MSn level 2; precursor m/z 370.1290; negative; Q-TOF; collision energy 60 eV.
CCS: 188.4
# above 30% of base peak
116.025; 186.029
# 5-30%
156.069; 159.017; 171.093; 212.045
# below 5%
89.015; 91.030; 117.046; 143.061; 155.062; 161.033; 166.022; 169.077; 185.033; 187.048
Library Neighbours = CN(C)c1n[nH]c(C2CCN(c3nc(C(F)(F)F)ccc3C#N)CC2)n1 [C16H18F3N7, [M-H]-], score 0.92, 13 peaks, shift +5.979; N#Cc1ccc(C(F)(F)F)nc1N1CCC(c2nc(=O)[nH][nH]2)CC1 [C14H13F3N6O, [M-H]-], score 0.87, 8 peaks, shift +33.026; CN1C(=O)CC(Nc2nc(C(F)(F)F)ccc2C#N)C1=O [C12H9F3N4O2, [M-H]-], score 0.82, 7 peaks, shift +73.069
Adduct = [M-H]-
Neutral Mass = 371.1358
Formula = C19H16F3N5
Smiles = N#Cc1ccc(C(F)(F)F)nc1N1CCC(c2nc3ccccc3[nH]2)CC1
